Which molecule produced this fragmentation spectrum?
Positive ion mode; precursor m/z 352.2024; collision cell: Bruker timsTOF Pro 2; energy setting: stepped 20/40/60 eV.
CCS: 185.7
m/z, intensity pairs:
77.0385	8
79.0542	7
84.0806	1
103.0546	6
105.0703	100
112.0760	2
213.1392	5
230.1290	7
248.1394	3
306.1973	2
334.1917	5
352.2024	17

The [M+H]+ assignment implies a neutral mass of 352.2024 - 1.0073 = 351.1951 Da.
10 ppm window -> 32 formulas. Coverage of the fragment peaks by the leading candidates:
C12H27FN7O2P +1.0 ppm, 96%
C21H25N3O2 +1.3 ppm, 100%
C18H26FN3O3 -2.0 ppm, 100%
C11H23F2N9O2 +2.4 ppm, 96%
C14H22FN9O +5.7 ppm, 99%
Rather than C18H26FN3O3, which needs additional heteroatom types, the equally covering C21H25N3O2 is selected (+1.3 ppm, RDBE 11).
Main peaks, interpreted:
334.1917 C21H24N3O+, loss of water (H2O)
230.1290 C13H16N3O+, loss of C8H10O
213.1392 C14H17N2+, loss of C7H9NO2
105.0703 C8H9+, loss of C13H17N3O2
103.0546 C8H7+, loss of C13H19N3O2
79.0542 C6H7+, loss of C15H19N3O2
77.0385 C6H5+, loss of C15H21N3O2; phenyl
Structural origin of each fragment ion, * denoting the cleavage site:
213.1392 *N(Cc1ccccn1)Cc1ccccc1C
105.0703 *Cc1ccccc1C
103.0546 *Cc1ccccc1C
79.0542 *c1ccccc1*
Spectrum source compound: Cc1ccccc1CN(Cc1ccccn1)C(=O)C1CCCCC(=O)N1, C21H25N3O2.
